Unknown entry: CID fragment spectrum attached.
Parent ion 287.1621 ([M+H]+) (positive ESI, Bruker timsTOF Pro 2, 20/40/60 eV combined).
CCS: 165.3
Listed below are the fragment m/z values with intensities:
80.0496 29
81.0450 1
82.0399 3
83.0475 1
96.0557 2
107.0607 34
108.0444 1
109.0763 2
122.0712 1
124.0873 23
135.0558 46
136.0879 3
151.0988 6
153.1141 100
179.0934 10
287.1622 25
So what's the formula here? C14H18N6O. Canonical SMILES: O=C(c1c[nH]nc1C1CC1)N1CCCC(c2nnc[nH]2)C1.
